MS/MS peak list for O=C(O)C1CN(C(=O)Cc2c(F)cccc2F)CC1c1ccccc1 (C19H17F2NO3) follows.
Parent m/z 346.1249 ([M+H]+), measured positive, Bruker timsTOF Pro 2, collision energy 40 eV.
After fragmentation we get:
117.070;9 C9H9+, 120.081;6 C8H10N+, 127.036;100 C7H5F2+, 129.070;27 C10H9+, 131.086;3 C10H11+, 132.081;2 C9H10N+, 145.066;38, 146.097;16 C10H12N+, 156.082;3, 157.065;4 C11H9O+, 174.092;33, 192.102;8 C11H14NO2+
Ion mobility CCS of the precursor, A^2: 176.3
